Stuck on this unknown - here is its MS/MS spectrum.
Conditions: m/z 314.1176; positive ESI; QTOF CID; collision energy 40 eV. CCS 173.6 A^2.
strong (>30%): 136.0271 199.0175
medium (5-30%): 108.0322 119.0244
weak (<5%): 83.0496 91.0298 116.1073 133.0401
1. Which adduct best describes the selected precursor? [M+H]+
2. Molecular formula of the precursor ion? C13H20N3O4S+
3. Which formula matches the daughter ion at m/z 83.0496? C5H7O+
4. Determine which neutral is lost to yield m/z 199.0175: C6H13NO
5. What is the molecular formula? C13H19N3O4S
6. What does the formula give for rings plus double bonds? 6
7. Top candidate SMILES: CN(CC1CCOC1)C(=O)Nc1ccc(S(C)(=O)=O)nc1
8. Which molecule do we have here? 1-(6-methanesulfonylpyridin-3-yl)-3-methyl-3-[(oxolan-3-yl)methyl]urea
